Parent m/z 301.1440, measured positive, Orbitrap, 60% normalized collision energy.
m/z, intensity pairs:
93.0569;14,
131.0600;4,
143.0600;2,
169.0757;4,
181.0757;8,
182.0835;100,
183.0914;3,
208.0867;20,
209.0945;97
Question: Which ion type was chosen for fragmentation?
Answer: [M+H]+
Question: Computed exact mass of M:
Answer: 300.1375
Question: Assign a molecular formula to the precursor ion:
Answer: C19H17N4+
Question: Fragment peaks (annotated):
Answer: 209.0945 C13H11N3+; 208.0867 C13H10N3+; 182.0835 C12H10N2+; 181.0757 C12H9N2+; 93.0569 C6H7N+
Question: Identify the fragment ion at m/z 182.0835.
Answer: C12H10N2+
Question: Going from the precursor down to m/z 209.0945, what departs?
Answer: C6H6N
Question: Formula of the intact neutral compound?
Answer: C19H16N4
Question: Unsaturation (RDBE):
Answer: 14
Question: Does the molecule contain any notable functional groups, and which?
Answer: aniline nitrogen, benzene ring, pyridine, imidazole
Question: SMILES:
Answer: c1ccc(CNc2ccc(-c3cn4ccccc4n3)cc2)cn1
